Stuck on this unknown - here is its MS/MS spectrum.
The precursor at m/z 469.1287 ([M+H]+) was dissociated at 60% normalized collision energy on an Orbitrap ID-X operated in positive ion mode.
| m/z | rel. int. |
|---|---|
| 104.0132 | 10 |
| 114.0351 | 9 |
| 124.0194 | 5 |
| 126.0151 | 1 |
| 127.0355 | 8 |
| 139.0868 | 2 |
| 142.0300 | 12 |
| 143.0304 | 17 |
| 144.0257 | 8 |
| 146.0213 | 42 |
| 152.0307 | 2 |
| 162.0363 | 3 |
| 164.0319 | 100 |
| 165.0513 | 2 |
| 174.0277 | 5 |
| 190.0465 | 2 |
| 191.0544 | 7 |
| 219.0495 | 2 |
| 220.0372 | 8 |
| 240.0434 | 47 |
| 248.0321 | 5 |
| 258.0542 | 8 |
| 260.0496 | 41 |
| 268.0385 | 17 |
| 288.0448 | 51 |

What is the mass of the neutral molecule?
468.1221
Which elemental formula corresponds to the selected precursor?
C21H18F5N4O3+
Annotated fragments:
268.0385 C13H6F4NO+, 258.0542 C12H8F4NO+, 240.0434 C12H6F4N+, 164.0319 C6H5F3NO+, 146.0213 C6H3F3N+, 143.0304 C7H5F2O+, 127.0355 C7H5F2+, 104.0132 C6H2NO+
Identify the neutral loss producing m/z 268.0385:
C8H12FN3O2
MolecularFormula:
C21H17F5N4O3
Rings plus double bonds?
13
Molecular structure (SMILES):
CN1CCCn2c1cc(OCc1cc(F)c(Oc3ccc(C(F)(F)F)nc3)c(F)c1)nc2=O
Compound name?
Lp-PLA2-IN-1
